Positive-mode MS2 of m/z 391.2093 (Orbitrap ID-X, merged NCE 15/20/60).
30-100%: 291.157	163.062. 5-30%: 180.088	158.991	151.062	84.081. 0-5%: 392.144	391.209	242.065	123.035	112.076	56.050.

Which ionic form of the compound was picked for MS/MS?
[M+H]+
Which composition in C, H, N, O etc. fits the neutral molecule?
C18H26N6O4
Give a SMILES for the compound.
CC(C)(C)OC(=O)N1CCCC(C(=O)NCc2nnc3ccc(OC)nn23)C1
